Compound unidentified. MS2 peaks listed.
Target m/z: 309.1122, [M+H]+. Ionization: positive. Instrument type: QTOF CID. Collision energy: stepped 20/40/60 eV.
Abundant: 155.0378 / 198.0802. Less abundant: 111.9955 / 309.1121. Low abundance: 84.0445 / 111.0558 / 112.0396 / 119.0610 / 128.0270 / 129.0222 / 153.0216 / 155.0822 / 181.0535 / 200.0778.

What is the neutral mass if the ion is [M+H]+? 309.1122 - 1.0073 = 308.1049 Da.
52 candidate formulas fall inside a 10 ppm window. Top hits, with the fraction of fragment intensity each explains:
C10H18FN4O4P -0.2 ppm, 98%
C11H18ClFN4O3 -0.7 ppm, 96%
C11H20N2O6S +2.3 ppm, 93%
C14H17ClN4O2 +3.0 ppm, 99%
C13H17N4O3P +3.6 ppm, 99%
Fragment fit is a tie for C14H17ClN4O2 and C13H17N4O3P. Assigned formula C14H17ClN4O2 (+3.0 ppm, RDBE 8).
The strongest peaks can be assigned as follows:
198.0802 C9H13ClN3+, loss of C5H5NO2
155.0378 C7H8ClN2+, loss of C7H10N2O2
112.0396 C5H6NO2+, loss of C9H12ClN3
111.9955 C5H3ClN+, loss of C9H15N3O2
This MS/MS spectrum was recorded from O=C1NCCC1C(=O)N1CCN(c2ccc(Cl)cn2)CC1, which has the formula C14H17ClN4O2.
